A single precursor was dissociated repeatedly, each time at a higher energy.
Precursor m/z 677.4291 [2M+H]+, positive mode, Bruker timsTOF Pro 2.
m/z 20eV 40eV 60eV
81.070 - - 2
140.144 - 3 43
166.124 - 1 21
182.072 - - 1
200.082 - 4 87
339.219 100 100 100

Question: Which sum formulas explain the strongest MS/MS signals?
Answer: 339.219 C20H27N4O+, 200.082 C11H10N3O+, 166.124 C10H16NO+, 140.144 C9H18N+
Question: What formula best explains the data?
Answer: C20H26N4O
Question: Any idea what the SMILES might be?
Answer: Cn1cc(NC(=O)N2CCC3(CCCCC3)C2)c(-c2ccccc2)n1
